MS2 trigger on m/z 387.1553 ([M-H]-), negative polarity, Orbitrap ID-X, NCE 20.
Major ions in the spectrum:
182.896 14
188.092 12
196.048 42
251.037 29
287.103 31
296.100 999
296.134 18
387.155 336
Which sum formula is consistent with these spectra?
C20H24N2O6
Ring/double-bond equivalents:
10
2D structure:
CCOC(=O)c1c(OCc2ccccc2)c(=O)ccn1NC(=O)OC(C)(C)C
